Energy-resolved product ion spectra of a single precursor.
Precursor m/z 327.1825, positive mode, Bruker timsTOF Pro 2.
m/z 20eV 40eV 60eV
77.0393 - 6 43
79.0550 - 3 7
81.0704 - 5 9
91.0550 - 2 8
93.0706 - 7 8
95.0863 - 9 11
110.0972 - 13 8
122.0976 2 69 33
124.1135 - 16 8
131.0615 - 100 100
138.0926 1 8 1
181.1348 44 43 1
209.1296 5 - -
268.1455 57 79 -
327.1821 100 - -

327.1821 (C18H23N4O2+) dominates at low energy and 131.0615 (C8H7N2+) at high energy.
1. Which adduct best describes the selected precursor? [M+H]+
2. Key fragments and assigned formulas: 268.1455 C16H18N3O+, 181.1348 C10H17N2O+, 131.0615 C8H7N2+, 124.1135 C8H14N+, 122.0976 C8H12N+, 110.0972 C7H12N+, 95.0863 C7H11+, 77.0393 C6H5+
3. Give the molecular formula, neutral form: C18H22N4O2
4. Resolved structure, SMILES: CNC(=O)CN1CC2CCCC2(c2nc(-c3ccccc3)no2)C1
